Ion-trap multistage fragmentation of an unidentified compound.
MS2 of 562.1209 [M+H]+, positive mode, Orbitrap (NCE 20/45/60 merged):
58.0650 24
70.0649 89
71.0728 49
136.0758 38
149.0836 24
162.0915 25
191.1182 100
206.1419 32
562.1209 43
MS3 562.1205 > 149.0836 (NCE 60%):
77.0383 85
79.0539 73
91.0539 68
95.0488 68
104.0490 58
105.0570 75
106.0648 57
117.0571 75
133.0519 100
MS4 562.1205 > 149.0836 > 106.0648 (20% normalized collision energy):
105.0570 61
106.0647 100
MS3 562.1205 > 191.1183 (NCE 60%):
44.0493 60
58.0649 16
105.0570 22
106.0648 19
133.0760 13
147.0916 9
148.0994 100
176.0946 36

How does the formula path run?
C23H29BrN7O3S+ -(C14H18BrN6O2S)-> C9H11NO+ -(C2H3O)-> C7H8N+
C23H29BrN7O3S+ -(C12H14BrN5O2S)-> C11H15N2O+
{"formula": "C23H28BrN7O3S", "smiles": "CNS(=O)(=O)c1ccccc1Nc1nc(Nc2ccc(N3CCN(C)CC3)cc2OC)ncc1Br", "name": "ALK inhibitor 1"}
